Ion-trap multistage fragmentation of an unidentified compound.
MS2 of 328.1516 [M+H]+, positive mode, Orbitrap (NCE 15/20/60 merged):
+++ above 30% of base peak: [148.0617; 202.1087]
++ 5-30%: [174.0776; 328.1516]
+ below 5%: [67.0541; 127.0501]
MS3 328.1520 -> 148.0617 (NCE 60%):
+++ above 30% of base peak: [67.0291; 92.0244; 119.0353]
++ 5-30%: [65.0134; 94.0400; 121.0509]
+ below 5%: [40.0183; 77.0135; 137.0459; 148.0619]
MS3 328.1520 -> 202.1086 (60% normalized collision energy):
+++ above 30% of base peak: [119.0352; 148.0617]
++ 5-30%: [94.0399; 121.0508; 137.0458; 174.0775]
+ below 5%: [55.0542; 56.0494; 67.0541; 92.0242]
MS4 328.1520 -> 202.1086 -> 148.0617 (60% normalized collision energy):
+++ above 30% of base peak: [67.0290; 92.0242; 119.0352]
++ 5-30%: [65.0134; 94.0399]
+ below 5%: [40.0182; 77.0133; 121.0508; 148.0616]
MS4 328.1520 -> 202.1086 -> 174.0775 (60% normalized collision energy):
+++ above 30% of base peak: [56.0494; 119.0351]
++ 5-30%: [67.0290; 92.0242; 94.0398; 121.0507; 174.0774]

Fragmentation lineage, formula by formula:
C15H18N7O2+ -(C9H12N2O2)-> C6H6N5+
C15H18N7O2+ -(C5H6N2O2)-> C10H12N5+ -(C4H6)-> C6H6N5+
C15H18N7O2+ -(C5H6N2O2)-> C10H12N5+ -(C2H4)-> C8H8N5+
Question: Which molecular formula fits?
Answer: C15H17N7O2
Question: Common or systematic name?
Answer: 6-{4-[(5-methoxypyrimidin-2-yl)oxy]piperidin-1-yl}-9H-purine
Question: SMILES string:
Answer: COc1cnc(OC2CCN(c3ncnc4nc[nH]c34)CC2)nc1
